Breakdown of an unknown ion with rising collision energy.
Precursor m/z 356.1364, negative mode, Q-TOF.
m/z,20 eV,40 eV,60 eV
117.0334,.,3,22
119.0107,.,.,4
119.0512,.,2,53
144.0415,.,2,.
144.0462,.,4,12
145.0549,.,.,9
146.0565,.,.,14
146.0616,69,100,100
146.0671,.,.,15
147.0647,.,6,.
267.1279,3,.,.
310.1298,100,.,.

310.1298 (C16H16N5O2-) rules the low-energy spectrum, and 146.0616 (C9H8NO-) rules the high-energy one.
adduct: [M+HCOO]-
formula: C16H17N5O2
smiles: O=C(NCc1cc2ccccc2o1)NCc1nnc2n1CCC2
